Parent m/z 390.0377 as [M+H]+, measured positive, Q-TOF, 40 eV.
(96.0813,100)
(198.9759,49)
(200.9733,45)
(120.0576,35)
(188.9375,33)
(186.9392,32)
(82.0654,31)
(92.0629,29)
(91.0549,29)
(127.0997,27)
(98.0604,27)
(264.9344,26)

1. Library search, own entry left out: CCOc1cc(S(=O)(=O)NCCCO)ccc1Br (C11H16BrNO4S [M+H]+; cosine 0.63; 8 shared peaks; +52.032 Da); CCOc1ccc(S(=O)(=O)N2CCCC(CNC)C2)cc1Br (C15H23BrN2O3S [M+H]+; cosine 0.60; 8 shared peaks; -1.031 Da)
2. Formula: C15H20BrNO4S
3. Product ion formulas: 198.9759 C8H8BrO+; 120.0576 C8H8O+; 96.0813 C6H10N+
4. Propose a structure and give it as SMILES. CCOc1ccc(S(=O)(=O)N2CCOC3(CCC3)C2)cc1Br
